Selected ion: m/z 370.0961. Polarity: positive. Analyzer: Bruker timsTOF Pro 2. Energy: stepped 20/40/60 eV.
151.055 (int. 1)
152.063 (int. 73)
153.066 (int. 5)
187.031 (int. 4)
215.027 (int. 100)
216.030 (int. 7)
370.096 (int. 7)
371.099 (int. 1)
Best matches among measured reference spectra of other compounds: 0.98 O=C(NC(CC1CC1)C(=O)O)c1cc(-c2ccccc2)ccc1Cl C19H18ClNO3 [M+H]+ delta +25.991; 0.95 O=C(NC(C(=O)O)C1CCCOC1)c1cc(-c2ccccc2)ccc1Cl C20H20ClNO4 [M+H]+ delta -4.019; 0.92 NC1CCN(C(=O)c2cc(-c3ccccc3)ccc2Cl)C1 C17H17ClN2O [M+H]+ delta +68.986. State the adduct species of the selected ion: [M+H]+. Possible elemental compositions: C19H16ClN3O3 (+2.2 ppm), C14H22ClFNO5P (-5.4 ppm), C12H21ClN3O6P (+8.6 ppm), C9H11F4N9O3 (-8.9 ppm); 130 CHNOPSFCl formulas within 10 ppm. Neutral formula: C19H16ClN3O3. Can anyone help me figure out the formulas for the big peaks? 215.027 C13H8ClO+; 187.031 C12H8Cl+; 152.063 C12H8+. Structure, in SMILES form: O=C(c1cc(-c2ccccc2)ccc1Cl)N1CCOC(c2ncon2)C1.
